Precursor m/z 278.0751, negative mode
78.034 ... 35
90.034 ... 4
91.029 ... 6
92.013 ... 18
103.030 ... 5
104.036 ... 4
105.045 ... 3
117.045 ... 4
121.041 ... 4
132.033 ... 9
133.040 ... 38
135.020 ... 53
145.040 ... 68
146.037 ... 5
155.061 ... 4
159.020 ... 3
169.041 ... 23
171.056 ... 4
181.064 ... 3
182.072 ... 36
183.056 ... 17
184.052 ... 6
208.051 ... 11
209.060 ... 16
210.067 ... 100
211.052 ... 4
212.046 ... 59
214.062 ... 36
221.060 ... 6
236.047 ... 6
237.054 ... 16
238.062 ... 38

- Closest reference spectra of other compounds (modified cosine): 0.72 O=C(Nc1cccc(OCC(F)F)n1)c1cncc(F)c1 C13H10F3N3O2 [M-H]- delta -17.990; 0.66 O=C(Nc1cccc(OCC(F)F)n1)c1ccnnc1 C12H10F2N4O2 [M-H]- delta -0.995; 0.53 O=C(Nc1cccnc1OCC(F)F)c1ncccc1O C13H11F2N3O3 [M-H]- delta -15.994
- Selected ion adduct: [M-H]-
- Possible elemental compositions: C8H17N5O2S2 (0.0 ppm), C14H15FNO2P (-0.2 ppm), C13H11F2N3O2 (+1.6 ppm), C18H14ClN (+3.2 ppm), C7H16ClF2N3O4 (+9.4 ppm); 28 CHNOPSFCl formulas within 10 ppm
- Elemental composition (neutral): C13H11F2N3O2
- Major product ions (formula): 212.046 C11H6N3O2-; 210.067 C12H8N3O-; 135.020 C6H3N2O2-
- Give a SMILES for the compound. O=C(Nc1cccc(OCC(F)F)n1)c1ccncc1
- Instrument: Bruker timsTOF Pro 2
- Collision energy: 40 eV
- Collision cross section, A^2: 160.4
